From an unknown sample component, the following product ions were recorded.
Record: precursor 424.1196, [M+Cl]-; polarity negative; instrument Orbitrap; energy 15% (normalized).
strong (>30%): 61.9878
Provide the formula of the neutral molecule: C20H24ClN3O3
Putative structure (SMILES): C1COCCN1C(=O)C1CCCN(C(=O)c2c(Cl)c3ccccc3n2C)C1
